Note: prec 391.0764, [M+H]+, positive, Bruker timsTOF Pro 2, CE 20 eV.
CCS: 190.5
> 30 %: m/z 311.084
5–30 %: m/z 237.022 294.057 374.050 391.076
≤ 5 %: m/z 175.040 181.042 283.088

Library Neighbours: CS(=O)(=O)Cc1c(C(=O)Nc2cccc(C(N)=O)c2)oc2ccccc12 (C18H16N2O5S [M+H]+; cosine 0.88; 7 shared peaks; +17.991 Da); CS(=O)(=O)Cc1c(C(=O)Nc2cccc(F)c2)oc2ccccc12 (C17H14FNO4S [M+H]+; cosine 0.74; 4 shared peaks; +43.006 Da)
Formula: C18H15FN2O5S
Fragments: 374.050 C18H13FNO5S+; 311.084 C17H12FN2O3+; 294.057 C17H9FNO3+
Neutral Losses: H3N (ammonia) to 374.050
Smiles: CS(=O)(=O)Cc1c(C(=O)Nc2ccc(F)c(C(N)=O)c2)oc2ccccc12
